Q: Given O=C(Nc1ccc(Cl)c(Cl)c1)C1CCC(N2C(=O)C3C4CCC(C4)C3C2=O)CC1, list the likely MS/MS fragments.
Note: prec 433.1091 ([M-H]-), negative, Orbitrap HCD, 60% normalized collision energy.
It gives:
mz	Relative intensity %
159.9713	36
164.0703	100
268.0282	39
